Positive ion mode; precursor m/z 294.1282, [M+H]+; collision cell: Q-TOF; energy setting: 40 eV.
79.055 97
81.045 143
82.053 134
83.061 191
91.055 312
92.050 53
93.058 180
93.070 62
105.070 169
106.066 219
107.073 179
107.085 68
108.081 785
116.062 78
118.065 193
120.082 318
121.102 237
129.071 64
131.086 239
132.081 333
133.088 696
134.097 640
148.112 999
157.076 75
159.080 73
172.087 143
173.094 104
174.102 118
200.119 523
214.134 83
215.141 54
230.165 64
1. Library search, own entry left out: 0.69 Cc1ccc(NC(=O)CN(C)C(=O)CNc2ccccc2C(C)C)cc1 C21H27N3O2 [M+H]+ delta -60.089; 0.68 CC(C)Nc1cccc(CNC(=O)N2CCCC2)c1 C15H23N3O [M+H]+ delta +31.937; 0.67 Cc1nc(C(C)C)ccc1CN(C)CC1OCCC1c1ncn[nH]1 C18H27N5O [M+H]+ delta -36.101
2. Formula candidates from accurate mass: C13H24ClNO2S (-2.4 ppm), C11H18ClF2N5 (-3.3 ppm), C14H19N3O2S (+3.8 ppm), C9H20ClN7S (+6.8 ppm), C11H23N3O2S2 (-7.7 ppm); 29 CHNOPSFCl formulas within 10 ppm
3. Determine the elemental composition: C14H19N3O2S
4. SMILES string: Cn1nccc1S(=O)(=O)Nc1ccc(C(C)(C)C)cc1
